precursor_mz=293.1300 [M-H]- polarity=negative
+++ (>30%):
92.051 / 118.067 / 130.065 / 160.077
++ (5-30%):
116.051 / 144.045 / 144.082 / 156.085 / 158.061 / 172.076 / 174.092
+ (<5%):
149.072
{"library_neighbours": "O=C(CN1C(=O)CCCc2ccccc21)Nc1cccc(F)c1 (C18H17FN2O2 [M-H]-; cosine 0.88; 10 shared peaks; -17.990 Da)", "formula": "C18H18N2O2", "groups": "amide, lactam, benzene ring", "smiles": "O=C(CN1C(=O)CCCc2ccccc21)Nc1ccccc1", "instrument": "Bruker timsTOF Pro 2", "collision_energy": "40 eV", "ccs": "173.2"}
